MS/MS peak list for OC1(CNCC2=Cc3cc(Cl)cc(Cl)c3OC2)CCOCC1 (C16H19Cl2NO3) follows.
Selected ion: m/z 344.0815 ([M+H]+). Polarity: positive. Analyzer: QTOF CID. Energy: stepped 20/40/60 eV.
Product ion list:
strong (>30%): 115.055 178.019 212.988
medium (5-30%): 149.016 150.024
weak (<5%): 114.047
